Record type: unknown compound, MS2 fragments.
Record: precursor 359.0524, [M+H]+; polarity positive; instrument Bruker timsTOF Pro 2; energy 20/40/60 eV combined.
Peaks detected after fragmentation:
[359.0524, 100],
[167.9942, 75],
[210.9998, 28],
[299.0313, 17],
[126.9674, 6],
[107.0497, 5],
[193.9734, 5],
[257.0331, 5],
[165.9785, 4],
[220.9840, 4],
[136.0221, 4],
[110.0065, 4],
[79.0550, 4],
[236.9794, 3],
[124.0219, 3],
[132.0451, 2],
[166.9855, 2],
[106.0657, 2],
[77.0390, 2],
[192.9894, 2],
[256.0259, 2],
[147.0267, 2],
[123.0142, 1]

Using [M+H]+, the arithmetic 359.0524 - 1.0073 gives 358.0451 Da for M.
The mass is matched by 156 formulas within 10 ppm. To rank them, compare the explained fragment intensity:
C11H13F3N2O6S +1.3 ppm, 97%
C17H14N2O3S2 +1.5 ppm, 97%
C13H11FN2O9 +0.7 ppm, 91%
C13H10F3N4O3P +2.4 ppm, 90%
C14H15FN2O4S2 -1.7 ppm, 86%
Equal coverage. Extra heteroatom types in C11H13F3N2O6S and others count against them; C17H14N2O3S2 stands (+1.5 ppm, RDBE 12).
Given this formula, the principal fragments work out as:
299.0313 C15H11N2OS2+, loss of acetic acid (C2H4O2)
210.9998 C8H7N2OS2+, loss of C9H8O2
193.9734 C8H4NOS2+, loss of C9H11NO2
167.9942 C7H6NS2+, loss of C10H9NO3
165.9785 C7H4NS2+, loss of C10H11NO3
Substructures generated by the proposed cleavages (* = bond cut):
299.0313 *C(NC(=O)c1cnc(-c2ccsc2)s1)c1ccccc1
210.9998 *NC(=O)c1cnc(-c2ccsc2)s1
193.9734 *C(=O)c1cnc(-c2ccsc2)s1
167.9942 *c1cnc(-c2ccsc2)s1
Compound: c1nc(-c2ccsc2)sc1C(=O)NC(CC(=O)O)c1ccccc1; Formula: C17H14N2O3S2
